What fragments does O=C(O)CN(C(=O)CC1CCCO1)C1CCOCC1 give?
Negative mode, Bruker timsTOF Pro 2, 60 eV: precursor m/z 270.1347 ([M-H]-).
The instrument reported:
**Abundant (over 30%)** 158.0820 [C7H12NO3-]
**Less abundant (5 to 30%)** 81.0346 [C5H5O-],83.0489 [C5H7O-],112.0768 [C6H10NO-],142.0889 [C7H12NO2-]
